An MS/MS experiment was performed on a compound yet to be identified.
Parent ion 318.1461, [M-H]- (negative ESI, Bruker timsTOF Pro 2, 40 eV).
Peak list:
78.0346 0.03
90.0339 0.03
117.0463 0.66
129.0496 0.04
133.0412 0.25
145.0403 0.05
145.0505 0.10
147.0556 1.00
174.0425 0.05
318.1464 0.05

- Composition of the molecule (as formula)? C16H21N3O4
- What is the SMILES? CC1CN(CC(=O)N2CC(=O)Nc3ccccc32)CC(CO)O1
